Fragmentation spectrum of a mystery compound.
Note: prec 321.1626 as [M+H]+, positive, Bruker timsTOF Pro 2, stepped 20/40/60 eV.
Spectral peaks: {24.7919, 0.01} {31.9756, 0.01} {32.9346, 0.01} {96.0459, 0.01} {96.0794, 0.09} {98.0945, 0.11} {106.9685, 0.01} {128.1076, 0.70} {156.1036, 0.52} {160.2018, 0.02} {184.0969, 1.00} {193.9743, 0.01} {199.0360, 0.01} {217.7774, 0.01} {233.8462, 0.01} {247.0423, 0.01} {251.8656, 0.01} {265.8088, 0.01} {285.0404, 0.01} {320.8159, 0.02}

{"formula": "C14H22F2N2O4", "smiles": "COC1CCCCN(CC(=O)N2CCOCC(F)(F)C2)C1=O"}
